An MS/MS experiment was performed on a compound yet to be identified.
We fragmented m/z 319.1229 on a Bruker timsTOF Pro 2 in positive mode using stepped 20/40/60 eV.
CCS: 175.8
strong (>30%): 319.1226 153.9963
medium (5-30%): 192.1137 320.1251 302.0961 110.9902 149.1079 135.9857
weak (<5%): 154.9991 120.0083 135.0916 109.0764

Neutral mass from [M+H]+: 319.1229 - 1.0073 = 318.1156 Da.
Of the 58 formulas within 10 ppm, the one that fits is C15H18N4O2S (+1.8 ppm, RDBE 9).
Formulas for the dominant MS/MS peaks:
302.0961 C15H16N3O2S+, loss of ammonia (H3N)
192.1137 C10H14N3O+, loss of C5H5NOS
153.9963 C6H4NO2S+, loss of C9H15N3
149.1079 C9H13N2+, loss of C6H6N2O2S
135.9857 C6H2NOS+, loss of C9H17N3O
135.0916 C8H11N2+, loss of C7H8N2O2S
110.9902 C5H3OS+, loss of C10H16N4O
Product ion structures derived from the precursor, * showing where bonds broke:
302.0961 *C(=O)c1csc(C(=O)N2CCCC(c3nccn3C)C2)c1
192.1137 *C(=O)N1CCCC(c2nccn2C)C1
153.9963 *C(=O)c1cc(C(N)=O)cs1
149.1079 *CCCC(C*)c1nccn1C
Assigned: 5-[3-(1-methyl-1H-imidazol-2-yl)piperidine-1-carbonyl]thiophene-3-carboxamide / C15H18N4O2S / Cn1ccnc1C1CCCN(C(=O)c2cc(C(N)=O)cs2)C1
